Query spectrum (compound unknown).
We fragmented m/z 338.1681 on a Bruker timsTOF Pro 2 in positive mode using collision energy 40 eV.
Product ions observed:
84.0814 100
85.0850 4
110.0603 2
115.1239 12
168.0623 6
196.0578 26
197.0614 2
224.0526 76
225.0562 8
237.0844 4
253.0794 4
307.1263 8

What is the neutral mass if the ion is [M+H]+? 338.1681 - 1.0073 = 337.1608 Da.
How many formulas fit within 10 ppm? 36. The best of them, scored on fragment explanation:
C10H21F2N9S -0.1 ppm, 94%
C12H19N9O3 -0.8 ppm, 94%
C17H21F2N3O2 +1.9 ppm, 94%
C11H23N5O7 +3.2 ppm, 94%
Spectrum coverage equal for C17H21F2N3O2 and C12H19N9O3. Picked C17H21F2N3O2, +1.9 ppm, RDBE 8.
Explaining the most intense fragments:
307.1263 C16H17F2N2O2+, loss of methylamine (CH5N)
253.0794 C12H11F2N2O2+, loss of C5H11N
224.0526 C11H8F2NO2+, loss of C6H14N2
196.0578 C10H8F2NO+, loss of C7H14N2O
168.0623 C9H8F2N+, loss of C8H14N2O2
115.1239 C6H15N2+, loss of C11H7F2NO2
84.0814 C5H10N+, loss of C12H12F2N2O2; tetrahydropyridinium (piperidine type)
Rough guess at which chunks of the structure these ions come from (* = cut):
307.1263 *C1CCCN(C(=O)C2CCN(c3cc(F)cc(F)c3)C2=O)C1
224.0526 *C(=O)C1CCN(c2cc(F)cc(F)c2)C1=O
196.0578 *C1CCN(c2cc(F)cc(F)c2)C1=O
115.1239 *N1CCCC(NC)C1
Answer: 1-(3,5-difluorophenyl)-3-[3-(methylamino)piperidine-1-carbonyl]pyrrolidin-2-one; C17H21F2N3O2; CNC1CCCN(C(=O)C2CCN(c3cc(F)cc(F)c3)C2=O)C1
Stereochemical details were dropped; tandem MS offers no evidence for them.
